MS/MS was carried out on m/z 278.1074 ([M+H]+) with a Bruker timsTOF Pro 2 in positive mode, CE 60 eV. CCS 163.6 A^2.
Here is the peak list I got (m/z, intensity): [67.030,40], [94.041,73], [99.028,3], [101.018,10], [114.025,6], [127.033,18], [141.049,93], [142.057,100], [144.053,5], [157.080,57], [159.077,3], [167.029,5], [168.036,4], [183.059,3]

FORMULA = C12H15N5OS
PRECURSOR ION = C12H16N5OS+
RDBE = 8
SMILES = CC(C)(C)c1csc(NC(=O)c2nccnc2N)n1
